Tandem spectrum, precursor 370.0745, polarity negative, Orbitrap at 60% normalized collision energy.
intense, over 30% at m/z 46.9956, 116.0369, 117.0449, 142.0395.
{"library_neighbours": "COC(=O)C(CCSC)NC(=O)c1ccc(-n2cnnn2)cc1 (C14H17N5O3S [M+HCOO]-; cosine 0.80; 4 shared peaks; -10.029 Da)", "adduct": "[M+Cl]-", "neutral_mass": "335.1052", "formula": "C14H17N5O3S", "precursor_ion": "C14H17ClN5O3S-", "fragments": "46.9956 CH3S-", "class": "Amino acids, peptides, and analogues", "smiles": "COC(=O)C(CCSC)NC(=O)c1cccc(-n2cnnn2)c1"}
